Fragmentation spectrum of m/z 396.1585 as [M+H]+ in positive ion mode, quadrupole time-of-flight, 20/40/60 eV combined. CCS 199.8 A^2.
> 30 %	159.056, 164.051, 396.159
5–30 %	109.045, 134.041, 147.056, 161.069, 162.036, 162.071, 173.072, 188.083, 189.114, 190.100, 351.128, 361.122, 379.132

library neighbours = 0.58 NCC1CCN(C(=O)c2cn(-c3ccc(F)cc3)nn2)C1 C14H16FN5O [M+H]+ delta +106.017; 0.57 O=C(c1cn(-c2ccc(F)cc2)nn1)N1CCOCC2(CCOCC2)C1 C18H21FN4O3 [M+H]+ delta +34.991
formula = C19H18FN7O2
precursor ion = C19H19FN7O2+
neutral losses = H3N (ammonia) to 379.132
smiles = NC(=O)c1cccnc1N1CCN(C(=O)c2cn(-c3ccc(F)cc3)nn2)CC1
name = 2-{4-[1-(4-fluorophenyl)-1H-1,2,3-triazole-4-carbonyl]piperazin-1-yl}pyridine-3-carboxamide
